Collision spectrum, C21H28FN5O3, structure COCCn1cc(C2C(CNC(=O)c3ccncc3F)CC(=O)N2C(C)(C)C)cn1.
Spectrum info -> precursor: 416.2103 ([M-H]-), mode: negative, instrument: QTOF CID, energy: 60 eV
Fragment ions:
dominant (over 30%): 96.0256 [C5H3FN-]. intermediate (5 to 30%): 76.0200. minor (up to 5%): 103.0566,172.0953.
